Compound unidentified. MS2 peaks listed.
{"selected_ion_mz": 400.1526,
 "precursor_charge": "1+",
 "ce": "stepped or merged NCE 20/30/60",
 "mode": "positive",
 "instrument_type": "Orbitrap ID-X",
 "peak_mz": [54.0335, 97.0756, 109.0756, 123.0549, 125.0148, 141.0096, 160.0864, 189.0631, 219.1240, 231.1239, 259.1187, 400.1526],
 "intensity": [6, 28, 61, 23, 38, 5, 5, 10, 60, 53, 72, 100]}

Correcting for [M+H]+, the parent compound comes out at 400.1526 - 1.0073 = 399.1453 Da.
Accurate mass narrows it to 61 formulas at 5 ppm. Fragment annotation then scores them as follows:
C15H23Cl2N9 -0.1 ppm, 100%
C18H18FN7O3 -0.5 ppm, 89%
C19H22N5O3P -1.8 ppm, 100%
C20H22ClN5O2 -2.2 ppm, 100%
C11H24ClFN9O2P -2.5 ppm, 96%
Coverage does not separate C20H22ClN5O2 from C15H23Cl2N9; the formula is C20H22ClN5O2 (-2.2 ppm, RDBE 12).
Taking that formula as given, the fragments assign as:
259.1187 C13H15N4O2+, loss of C7H8ClN
231.1239 C12H15N4O+, loss of C8H8ClNO
219.1240 C11H15N4O+, loss of C9H8ClNO
125.0148 C7H6Cl+, loss of C13H17N5O2; chlorobenzyl
109.0756 C6H9N2+, loss of C14H14ClN3O2
Answer: C20H22ClN5O2, Cc1cc(C)n(-c2nc(C)c(C)c(=O)n2CC(=O)NCc2ccccc2Cl)n1
